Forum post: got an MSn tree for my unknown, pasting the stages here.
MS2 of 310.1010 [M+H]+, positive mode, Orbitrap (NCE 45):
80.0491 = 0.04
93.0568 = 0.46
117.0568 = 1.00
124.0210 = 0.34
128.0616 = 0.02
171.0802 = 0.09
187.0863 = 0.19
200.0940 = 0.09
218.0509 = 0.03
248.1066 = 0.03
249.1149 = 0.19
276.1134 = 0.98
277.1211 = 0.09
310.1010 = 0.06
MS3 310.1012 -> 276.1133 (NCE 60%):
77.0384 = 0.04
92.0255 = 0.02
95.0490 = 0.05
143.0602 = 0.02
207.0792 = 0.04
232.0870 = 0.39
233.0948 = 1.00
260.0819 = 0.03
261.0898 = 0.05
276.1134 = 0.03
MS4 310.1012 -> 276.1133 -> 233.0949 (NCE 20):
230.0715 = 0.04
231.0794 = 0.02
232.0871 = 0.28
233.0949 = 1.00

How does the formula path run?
C17H16N3OS+ -(H2S)-> C17H14N3O+
FORMULA	C17H15N3OS
SMILES	COc1cccc(-c2ccc(SCc3ccncc3)nn2)c1
